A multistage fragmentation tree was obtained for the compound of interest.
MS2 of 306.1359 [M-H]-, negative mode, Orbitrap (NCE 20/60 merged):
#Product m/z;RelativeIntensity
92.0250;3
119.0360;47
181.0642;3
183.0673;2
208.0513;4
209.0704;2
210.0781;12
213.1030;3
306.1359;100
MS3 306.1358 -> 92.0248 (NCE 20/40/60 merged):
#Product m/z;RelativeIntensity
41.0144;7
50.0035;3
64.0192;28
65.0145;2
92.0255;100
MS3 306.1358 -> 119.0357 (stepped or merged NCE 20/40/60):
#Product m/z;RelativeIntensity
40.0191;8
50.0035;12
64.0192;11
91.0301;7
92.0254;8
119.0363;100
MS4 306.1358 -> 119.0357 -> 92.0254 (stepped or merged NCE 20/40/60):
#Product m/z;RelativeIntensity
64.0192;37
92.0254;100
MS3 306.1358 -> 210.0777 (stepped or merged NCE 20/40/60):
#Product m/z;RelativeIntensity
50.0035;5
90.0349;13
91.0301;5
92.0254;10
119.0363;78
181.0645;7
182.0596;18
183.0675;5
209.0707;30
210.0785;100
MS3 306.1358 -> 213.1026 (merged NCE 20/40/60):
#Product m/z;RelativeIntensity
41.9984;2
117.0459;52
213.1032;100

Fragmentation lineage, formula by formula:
C17H16N5O- -(C12H13NO)-> C5H3N4- -(CHN)-> C4H2N3-
C17H16N5O- -(C6H8O)-> C11H8N5-
Formula: C17H17N5O
Smiles: C1(C(=O)Nc2cccc(-c3ccc4nncn4n3)c2)CCCC1
